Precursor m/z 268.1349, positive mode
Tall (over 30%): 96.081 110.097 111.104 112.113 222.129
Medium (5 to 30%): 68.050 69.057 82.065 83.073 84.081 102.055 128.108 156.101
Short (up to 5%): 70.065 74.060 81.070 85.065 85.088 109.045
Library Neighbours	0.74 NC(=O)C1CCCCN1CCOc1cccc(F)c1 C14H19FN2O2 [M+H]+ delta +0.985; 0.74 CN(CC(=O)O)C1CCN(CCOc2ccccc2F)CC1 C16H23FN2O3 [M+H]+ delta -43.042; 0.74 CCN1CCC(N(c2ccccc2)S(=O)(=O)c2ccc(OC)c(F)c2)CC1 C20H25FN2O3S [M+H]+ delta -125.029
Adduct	[M+H]+
Neutral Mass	267.1271
Formula	C14H18FNO3
Smiles	c1(OC2CCN(C(C)C(=O)O)CC2)ccc(F)cc1
Instrument	Bruker timsTOF Pro 2
Collision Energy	40 eV
Ccs	163.0
